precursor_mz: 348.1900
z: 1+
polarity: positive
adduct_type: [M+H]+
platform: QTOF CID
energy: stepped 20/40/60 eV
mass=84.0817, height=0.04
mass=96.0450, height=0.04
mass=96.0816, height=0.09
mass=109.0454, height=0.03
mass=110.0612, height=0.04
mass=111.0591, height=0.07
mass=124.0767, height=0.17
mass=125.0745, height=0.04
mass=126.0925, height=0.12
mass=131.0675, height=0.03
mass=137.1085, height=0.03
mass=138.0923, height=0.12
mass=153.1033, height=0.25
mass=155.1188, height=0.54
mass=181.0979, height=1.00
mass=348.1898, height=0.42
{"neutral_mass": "347.1821", "precursor_ion": "C16H25F3N3O2+", "fragments": "181.0979 C9H13N2O2+; 155.1188 C8H15N2O+; 126.0925 C7H12NO+; 111.0591 C7H8F+; 96.0816 C6H10N+", "diagnostic_ions": "84.0817 = tetrahydropyridinium (piperidine type)", "formula": "C16H24F3N3O2", "rdbe": "5", "groups": "lactam; urea; piperidine; trifluoromethyl", "smiles": "CN1CC2C(CCCN2C(=O)NC(C2CCCC2)C(F)(F)F)C1=O"}
